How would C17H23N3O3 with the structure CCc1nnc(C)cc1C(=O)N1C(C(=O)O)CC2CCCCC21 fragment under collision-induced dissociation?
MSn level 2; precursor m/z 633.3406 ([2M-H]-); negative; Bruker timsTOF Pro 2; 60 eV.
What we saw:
30-100%: 121.0770, 272.1779, 316.1677
5-30%: 231.1509, 270.1616
CCS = 247.8
